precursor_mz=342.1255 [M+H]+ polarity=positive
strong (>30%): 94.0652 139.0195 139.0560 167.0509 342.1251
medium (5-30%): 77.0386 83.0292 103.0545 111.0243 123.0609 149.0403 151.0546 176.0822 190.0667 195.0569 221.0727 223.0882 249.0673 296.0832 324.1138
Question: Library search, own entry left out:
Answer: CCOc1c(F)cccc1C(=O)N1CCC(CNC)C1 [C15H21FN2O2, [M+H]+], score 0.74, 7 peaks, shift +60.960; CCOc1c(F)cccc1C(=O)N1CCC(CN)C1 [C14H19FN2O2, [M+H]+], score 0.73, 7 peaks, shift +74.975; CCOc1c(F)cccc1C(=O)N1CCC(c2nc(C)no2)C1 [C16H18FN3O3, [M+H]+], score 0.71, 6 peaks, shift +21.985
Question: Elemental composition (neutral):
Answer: C18H16FN3O3
Question: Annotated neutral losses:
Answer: H2O (water) to 324.1138
Question: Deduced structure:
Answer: CCOc1c(F)cccc1-c1nc(CC(=O)Nc2ccccc2)no1
Question: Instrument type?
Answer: Bruker timsTOF Pro 2
Question: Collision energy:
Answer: 20/40/60 eV combined
Question: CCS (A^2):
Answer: 176.9
